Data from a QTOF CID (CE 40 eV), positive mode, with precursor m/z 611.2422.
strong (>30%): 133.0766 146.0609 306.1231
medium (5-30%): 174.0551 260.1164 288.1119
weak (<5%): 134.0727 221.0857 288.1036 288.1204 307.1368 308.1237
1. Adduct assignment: [2M+H]+
2. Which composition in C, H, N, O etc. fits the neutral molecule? C18H15N3O2
3. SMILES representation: O=C1CC(C(=O)Nc2ccc3[nH]ccc3c2)c2ccccc2N1
